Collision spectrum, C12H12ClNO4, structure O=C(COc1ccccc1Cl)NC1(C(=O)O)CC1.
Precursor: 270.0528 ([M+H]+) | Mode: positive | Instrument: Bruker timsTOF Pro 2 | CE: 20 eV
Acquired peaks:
>30%: 224.0483 [C11H11ClNO2+]
5-30%: 97.0530 [C5H7NO+],141.0092 [C7H6ClO+],252.0436 [C12H11ClNO3+]
<5%: 206.0374 [C11H9ClNO+],189.0777 [C11H11NO2+],170.0612 [C11H8NO+],114.0559 [C5H8NO2+],113.0158 [C6H6Cl+],167.0078,144.0581
CCS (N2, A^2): 154.8
